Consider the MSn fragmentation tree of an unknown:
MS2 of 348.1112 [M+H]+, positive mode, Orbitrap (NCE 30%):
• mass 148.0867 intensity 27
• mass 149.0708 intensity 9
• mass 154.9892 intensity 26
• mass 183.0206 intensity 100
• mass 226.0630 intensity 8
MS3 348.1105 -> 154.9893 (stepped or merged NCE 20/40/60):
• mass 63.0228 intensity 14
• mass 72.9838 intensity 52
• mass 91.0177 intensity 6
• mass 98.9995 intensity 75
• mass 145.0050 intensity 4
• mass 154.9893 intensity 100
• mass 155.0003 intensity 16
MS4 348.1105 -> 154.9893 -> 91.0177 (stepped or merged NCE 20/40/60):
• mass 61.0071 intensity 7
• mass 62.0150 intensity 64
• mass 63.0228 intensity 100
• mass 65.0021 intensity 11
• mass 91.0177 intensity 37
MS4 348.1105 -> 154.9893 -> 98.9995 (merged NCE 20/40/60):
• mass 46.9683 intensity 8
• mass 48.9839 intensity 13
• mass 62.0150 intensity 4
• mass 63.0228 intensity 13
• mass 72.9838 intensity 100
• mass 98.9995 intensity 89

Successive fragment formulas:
C17H19ClN3O3+ -(C10H15N3O)-> C7H4ClO2+ -(CHClO)-> C6H3O+
C17H19ClN3O3+ -(C10H15N3O)-> C7H4ClO2+ -(C2O2)-> C5H4Cl+
FORMULA: C17H18ClN3O3
SMILES: O=C(NCCNC(=O)c1ccc(OCC)c(Cl)c1)c1ccccn1
